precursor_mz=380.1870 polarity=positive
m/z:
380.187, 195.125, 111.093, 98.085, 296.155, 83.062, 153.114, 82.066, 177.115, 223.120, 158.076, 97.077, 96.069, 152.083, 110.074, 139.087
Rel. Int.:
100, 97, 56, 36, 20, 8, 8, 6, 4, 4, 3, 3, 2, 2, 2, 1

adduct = [M+H]+
neutral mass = 379.1790
formula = C16H25N7O2S
fragments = 296.155 C13H22N5OS+, 223.120 C10H15N4O2+, 195.125 C9H15N4O+, 177.115 C9H13N4+, 153.114 C7H13N4+, 111.093 C6H11N2+, 98.085 C5H10N2+, 82.066 C5H8N+
groups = amide; tertiary amine; piperazine
smiles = C1CN(Cc2noc(C)n2)CCN1CC(=O)Nc1nnc(CC(C)C)s1
instrument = Bruker timsTOF Pro 2
collision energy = 20/40/60 eV combined
ccs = 201.2
